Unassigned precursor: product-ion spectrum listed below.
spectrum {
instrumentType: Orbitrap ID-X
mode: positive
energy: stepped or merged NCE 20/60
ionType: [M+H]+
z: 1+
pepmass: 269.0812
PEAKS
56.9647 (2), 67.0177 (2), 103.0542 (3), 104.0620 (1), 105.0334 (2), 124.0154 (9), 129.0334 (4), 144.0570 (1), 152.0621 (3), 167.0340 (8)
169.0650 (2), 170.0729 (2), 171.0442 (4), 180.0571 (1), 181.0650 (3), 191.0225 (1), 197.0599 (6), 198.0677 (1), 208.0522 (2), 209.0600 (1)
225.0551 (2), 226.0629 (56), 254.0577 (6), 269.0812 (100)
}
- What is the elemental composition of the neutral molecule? C16H12O4
- Which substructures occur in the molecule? phenol; methoxy; benzene ring
- Chemical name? Tectochrysin
- Propose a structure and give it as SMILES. COc1cc(O)c2c(=O)cc(-c3ccccc3)oc2c1
